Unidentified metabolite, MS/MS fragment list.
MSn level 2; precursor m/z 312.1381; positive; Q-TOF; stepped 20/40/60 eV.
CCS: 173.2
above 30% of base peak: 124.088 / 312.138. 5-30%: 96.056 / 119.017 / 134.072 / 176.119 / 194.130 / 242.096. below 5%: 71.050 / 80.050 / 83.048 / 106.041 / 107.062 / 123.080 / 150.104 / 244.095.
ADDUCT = [M+H]+
PRECURSOR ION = C14H22N3O3S+
FRAGMENTS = 242.096 C10H16N3O2S+; 194.130 C10H16N3O+; 124.088 C6H10N3+
FORMULA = C14H21N3O3S
SMILES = CC(C)C(=O)Nc1cc(C2CC2)nn1C1CCS(=O)(=O)C1
